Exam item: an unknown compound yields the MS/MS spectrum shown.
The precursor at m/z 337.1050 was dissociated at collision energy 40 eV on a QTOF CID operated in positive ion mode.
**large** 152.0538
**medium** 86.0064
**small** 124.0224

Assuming [M+H]+, subtracting the adduct gives 337.1050 - 1.0073 = 336.0977 Da for the neutral.
Accurate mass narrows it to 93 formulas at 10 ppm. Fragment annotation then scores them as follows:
C9H18F2N2O9 -0.9 ppm, 100%
C8H13F5N6O3 +2.4 ppm, 100%
C16H20N2O2S2 +3.3 ppm, 100%
Explained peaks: C16H20N2O2S2 ties C9H18F2N2O9. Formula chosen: C16H20N2O2S2 (+3.3 ppm, RDBE 8).
Working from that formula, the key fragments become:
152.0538 C8H10NS+, loss of C8H11NO2S
124.0224 C6H6NS+, loss of C10H15NO2S
86.0064 C3H4NS+, loss of C13H17NO2S
Portions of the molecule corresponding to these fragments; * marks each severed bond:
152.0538 *C1(c2nccs2)CCCC1
86.0064 *c1nccs1
We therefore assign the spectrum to CCc1cccc(S(=O)(=O)NC2(c3nccs3)CCCC2)c1, a compound of formula C16H20N2O2S2.
